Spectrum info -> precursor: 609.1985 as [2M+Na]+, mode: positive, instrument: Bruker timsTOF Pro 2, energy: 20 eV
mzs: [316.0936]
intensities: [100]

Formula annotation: C13H16ClN5O
